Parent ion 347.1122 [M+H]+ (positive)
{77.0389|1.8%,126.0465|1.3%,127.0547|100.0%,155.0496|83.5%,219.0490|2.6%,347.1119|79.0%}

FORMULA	C17H13F3N4O
FRAGMENTS	155.0496 C11H7O+, 127.0547 C10H7+
SMILES	O=C(c1ccc2ccccc2c1)N1CCn2c(nnc2C(F)(F)F)C1
NAME	7-(naphthalene-2-carbonyl)-3-(trifluoromethyl)-5H,6H,7H,8H-[1,2,4]triazolo[4,3-a]pyrazine
INSTRUMENT	Bruker timsTOF Pro 2
COLLISION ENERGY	20/40/60 eV combined
CCS	178.6
